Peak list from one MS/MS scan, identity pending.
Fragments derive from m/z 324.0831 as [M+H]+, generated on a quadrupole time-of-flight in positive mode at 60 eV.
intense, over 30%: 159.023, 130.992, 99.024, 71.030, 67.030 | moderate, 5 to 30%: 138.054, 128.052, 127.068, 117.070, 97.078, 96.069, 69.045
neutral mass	323.0751
precursor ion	C11H16F2N3O4S+
formula	C11H15F2N3O4S
rdbe	5
groups	carboxylic acid, sulfonamide, piperidine, pyrazole
name	1-[(1-ethyl-1H-pyrazol-4-yl)sulfonyl]-4,4-difluoropiperidine-3-carboxylic acid
smiles	CCn1cc(S(=O)(=O)N2CCC(F)(F)C(C(=O)O)C2)cn1
